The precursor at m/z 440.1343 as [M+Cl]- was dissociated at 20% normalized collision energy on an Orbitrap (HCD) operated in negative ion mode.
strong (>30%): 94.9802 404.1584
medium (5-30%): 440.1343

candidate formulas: C19H33ClNO2PS (-2.3 ppm), C20H33Cl2NOS (-2.7 ppm), C21H22F3N3O2 (-3.7 ppm); 58 CHNOPSFCl formulas within 5 ppm
formula: C21H22F3N3O2
smiles: O=C(CNC(=O)c1cccc(C(F)(F)F)c1)NC1CCN(Cc2ccccc2)C1
